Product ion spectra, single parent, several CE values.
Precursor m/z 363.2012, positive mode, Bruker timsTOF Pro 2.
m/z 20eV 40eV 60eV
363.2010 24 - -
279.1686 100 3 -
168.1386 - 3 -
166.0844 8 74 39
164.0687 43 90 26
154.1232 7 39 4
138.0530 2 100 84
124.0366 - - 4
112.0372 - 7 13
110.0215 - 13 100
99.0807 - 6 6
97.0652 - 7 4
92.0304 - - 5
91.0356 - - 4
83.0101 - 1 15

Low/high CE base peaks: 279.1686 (C13H22F3N2O+) / 110.0215 (C3H3F3N+).
Which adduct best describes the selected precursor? [M+H]+
Key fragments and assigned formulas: 279.1686 C13H22F3N2O+, 166.0844 C7H11F3N+, 164.0687 C7H9F3N+, 154.1232 C9H16NO+, 138.0530 C5H7F3N+, 112.0372 C3H5F3N+, 110.0215 C3H3F3N+, 83.0101 C2H2F3+
Give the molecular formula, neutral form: C16H25F3N4O2
Please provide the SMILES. Cc1noc(C(NC2CCN(CC(F)(F)F)CC2)C2CCOCC2)n1
